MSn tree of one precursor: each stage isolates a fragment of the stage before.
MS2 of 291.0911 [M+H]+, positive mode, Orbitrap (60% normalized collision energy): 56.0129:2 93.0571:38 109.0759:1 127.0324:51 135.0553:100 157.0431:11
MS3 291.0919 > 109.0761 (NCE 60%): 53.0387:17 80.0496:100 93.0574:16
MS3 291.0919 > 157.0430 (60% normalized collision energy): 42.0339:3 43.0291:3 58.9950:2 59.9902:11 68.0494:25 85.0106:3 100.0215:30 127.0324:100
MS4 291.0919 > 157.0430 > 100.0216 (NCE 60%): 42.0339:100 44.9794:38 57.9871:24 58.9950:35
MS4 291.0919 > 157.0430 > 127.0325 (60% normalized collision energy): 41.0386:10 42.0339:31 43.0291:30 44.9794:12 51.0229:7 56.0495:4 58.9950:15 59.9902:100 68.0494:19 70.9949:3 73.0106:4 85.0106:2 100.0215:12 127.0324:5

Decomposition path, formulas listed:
C13H15N4O2S+ -(C7H6N2O2S)-> C6H9N2+
C13H15N4O2S+ -(C7H6N2O)-> C6H9N2OS+ -(C2H3NO)-> C4H6NS+
C13H15N4O2S+ -(C7H6N2O)-> C6H9N2OS+ -(CH2O)-> C5H7N2S+
formula: C13H14N4O2S
smiles: O=C(NCc1cccnc1)Nc1nc2c(s1)COCC2
